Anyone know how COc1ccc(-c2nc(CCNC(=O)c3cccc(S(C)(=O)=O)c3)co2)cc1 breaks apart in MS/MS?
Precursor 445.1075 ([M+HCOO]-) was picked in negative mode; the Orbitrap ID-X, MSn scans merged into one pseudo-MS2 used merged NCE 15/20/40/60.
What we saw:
41.998 4
44.998 51
63.962 9
78.985 61
92.026 4
155.017 24
243.077 20
399.102 100
